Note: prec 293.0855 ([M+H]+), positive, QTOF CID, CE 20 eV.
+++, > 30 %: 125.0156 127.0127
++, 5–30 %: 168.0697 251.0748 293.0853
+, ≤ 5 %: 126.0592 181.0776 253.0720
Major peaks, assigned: 251.0748 C13H13ClFN2+; 168.0697 C8H9FN2O+; 125.0156 C7H6Cl+
Neutral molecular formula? C15H14ClFN2O
Rings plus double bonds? 9
Candidate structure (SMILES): c1ccc(CNc2ccc(F)c(NC(C)=O)c2)c(Cl)c1
